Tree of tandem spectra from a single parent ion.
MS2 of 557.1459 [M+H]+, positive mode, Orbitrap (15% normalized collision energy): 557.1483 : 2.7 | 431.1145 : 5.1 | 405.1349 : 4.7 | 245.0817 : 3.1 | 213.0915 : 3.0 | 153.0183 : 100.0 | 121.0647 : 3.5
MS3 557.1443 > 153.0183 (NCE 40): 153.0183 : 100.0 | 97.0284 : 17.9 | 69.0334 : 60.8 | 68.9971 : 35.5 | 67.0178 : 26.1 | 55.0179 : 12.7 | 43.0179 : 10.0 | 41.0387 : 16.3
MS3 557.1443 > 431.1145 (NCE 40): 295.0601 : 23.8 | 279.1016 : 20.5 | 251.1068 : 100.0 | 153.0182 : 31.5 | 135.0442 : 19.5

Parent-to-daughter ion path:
C31H25O10+ -(C24H20O6)-> C7H5O4+
C31H25O10+ -(C6H6O3)-> C25H19O7+
Question: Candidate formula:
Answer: C31H24O10
Question: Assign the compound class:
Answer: Flavonoids / Biflavonoids and polyflavonoids
Question: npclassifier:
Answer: Shikimates and Phenylpropanoids > Flavonoids
Question: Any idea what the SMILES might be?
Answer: COc1ccc(C2Oc3cc(O)cc(O)c3C(=O)C2C2C(=O)c3c(O)cc(O)cc3OC2c2ccc(O)cc2)cc1
Question: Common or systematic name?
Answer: Sikokianin C
